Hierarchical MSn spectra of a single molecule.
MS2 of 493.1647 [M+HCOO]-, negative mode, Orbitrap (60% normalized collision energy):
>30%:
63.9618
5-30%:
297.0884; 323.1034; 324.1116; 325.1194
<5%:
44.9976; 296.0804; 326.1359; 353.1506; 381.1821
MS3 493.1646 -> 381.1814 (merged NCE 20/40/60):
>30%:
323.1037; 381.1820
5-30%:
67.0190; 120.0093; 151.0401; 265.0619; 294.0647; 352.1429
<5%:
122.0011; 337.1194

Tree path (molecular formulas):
C23H29N2O8S- -(CH4O4S)-> C22H25N2O4-
- Formula: C22H28N2O6S
- Annotated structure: CCOc1cc(C(=O)Nc2ccc(N3CCCS3(=O)=O)cc2)cc(OCC)c1OCC
